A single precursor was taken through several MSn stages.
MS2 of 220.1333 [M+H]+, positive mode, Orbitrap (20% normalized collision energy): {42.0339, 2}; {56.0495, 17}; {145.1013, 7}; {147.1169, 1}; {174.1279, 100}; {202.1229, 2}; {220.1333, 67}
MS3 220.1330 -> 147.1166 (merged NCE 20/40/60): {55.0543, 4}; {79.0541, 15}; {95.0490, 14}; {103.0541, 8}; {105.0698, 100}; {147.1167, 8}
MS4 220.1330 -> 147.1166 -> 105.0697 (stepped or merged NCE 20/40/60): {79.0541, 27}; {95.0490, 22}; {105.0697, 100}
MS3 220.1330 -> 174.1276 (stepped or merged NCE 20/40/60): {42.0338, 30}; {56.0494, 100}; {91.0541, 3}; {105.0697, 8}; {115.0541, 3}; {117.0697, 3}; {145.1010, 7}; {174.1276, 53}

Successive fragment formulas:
C13H18NO2+ -(C2H3NO2)-> C11H15+ -(C3H6)-> C8H9+
C13H18NO2+ -(CH2O2)-> C12H16N+
Question: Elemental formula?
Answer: C13H17NO2
Question: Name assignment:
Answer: 4-(4-methylphenyl)piperidine-4-carboxylic acid
Question: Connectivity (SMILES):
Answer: C(=O)(O)C1(c2ccc(C)cc2)CCNCC1
